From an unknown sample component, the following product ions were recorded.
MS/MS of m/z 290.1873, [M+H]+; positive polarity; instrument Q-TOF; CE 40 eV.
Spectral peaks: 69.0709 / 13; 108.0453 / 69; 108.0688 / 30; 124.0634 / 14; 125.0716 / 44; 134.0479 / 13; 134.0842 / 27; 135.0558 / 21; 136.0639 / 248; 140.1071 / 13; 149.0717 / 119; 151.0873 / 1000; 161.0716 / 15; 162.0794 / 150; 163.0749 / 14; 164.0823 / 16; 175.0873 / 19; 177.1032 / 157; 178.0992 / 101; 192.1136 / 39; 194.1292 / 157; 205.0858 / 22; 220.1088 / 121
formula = C16H23N3O2
smiles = COc1ccc(N2CCN(C(=O)C(C)C3CC3)CC2)nc1
